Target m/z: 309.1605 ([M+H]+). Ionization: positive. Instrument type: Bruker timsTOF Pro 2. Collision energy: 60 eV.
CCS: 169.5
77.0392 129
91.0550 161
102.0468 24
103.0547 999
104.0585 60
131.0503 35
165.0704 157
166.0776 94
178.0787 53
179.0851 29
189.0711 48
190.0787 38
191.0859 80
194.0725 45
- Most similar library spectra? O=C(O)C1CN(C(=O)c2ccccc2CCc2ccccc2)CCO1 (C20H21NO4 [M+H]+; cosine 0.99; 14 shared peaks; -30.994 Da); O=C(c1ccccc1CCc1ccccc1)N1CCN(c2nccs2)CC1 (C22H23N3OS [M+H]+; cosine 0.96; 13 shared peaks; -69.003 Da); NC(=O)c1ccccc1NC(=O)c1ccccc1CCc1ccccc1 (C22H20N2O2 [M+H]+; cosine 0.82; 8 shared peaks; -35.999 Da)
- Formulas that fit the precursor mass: C19H20N2O2 (+2.4 ppm), C9H21FN8OS (-3.5 ppm), C16H24N2O2S (-8.5 ppm), C14H18F2N6 (-9.3 ppm); 25 CHNOPSFCl formulas within 10 ppm
- Which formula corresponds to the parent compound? C19H20N2O2
- Diagnostic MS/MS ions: 91.0550 = benzyl/tropylium, 77.0392 = phenyl
- What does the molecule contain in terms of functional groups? amide, lactam, benzene ring, piperazine
- Write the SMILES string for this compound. O=C1CN(C(=O)c2ccccc2CCc2ccccc2)CCN1
